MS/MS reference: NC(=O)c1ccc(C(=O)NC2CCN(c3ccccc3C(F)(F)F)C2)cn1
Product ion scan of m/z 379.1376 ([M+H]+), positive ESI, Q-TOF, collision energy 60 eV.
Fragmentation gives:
large: [174.0718 [C11H9FN+],154.0655,149.0351 [C7H5N2O2+],127.0356 [C7H5F2+],121.0400 [C6H5N2O+],78.0338 [C5H4N+]]
medium: [214.0835 [C11H11F3N+],194.0776 [C11H10F2N+],172.0373 [C8H5F3N+],166.0467 [C9H6F2N+],154.0468 [C8H6F2N+],148.0546 [C9H7FN+],145.0265 [C7H4F3+],127.0542 [C10H7+],117.0449 [C7H5N2+],104.0133 [C6H2NO+]]
